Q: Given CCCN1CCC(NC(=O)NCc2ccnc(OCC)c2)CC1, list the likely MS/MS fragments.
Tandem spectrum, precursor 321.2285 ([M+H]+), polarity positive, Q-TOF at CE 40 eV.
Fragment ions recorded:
dominant [over 30%]: 126.1281
intermediate [5 to 30%]: 179.0819 / 169.1340 / 151.0503 / 98.0965 / 84.0811
minor [up to 5%]: 143.1538 / 124.1122 / 72.0809
Collision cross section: 181.2
